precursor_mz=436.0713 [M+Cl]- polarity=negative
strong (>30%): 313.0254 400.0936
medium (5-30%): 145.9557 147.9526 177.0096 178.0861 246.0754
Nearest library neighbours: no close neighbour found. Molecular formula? C21H20ClNO5. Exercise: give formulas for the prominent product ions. 400.0936 C21H19ClNO5-, 313.0254 C17H10ClO4-, 246.0754 C13H12NO4-. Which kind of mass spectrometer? Orbitrap ID-X. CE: 60% (normalized).
